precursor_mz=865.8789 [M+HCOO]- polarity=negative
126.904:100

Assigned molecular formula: C19H26I3N3O9. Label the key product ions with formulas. 126.904 I-. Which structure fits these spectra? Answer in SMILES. CC(=O)N(CC(O)CO)c1c(I)c(C(=O)NCC(O)CO)c(I)c(C(=O)NCC(O)CO)c1I. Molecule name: iohexol. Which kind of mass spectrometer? Orbitrap ID-X. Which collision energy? NCE 20.
